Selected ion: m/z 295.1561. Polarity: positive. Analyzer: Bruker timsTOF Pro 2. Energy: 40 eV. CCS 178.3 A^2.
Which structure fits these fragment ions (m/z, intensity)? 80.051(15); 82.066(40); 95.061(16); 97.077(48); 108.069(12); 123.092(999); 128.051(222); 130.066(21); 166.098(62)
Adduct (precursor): [M+H]+
State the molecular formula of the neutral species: C17H18N4O
Propose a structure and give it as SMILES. Cc1c(C(C)NC(=O)c2ccc3ccccc3n2)cnn1C
